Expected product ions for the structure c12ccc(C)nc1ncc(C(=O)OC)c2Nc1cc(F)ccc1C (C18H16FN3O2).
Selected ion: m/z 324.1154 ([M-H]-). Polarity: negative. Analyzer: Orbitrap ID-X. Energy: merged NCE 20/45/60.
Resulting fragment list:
strong (>30%): 264.094 [C16H11FN3-] 292.089 [C17H11FN3O-] 324.116 [C18H15FN3O2-]
medium (5-30%): 249.083 [C16H10FN2-] 290.074 [C17H9FN3O-]
weak (<5%): 141.058 250.079 [C15H9FN3-] 274.079 [C17H9FN3-]
